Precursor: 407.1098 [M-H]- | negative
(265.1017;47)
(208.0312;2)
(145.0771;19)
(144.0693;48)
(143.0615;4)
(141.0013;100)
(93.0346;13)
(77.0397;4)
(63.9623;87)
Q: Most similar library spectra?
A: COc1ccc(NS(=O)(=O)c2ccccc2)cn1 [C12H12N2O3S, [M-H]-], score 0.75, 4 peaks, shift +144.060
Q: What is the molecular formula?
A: C19H24N2O4S2
Q: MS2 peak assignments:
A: 265.1017 C13H17N2O2S-, 145.0771 C9H9N2-, 144.0693 C9H8N2-, 143.0615 C9H7N2-, 141.0013 C6H5O2S-, 77.0397 C6H5-, 63.9623 O2S-
Q: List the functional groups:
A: aniline nitrogen; sulfonamide; benzene ring
Q: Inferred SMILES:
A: c1ccccc1S(=O)(=O)N1CCCc2cc(NS(=O)(=O)CC(C)C)ccc21
Q: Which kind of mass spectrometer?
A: Orbitrap ID-X, MSn scans merged into one pseudo-MS2
Q: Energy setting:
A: merged NCE 15/20/40/60
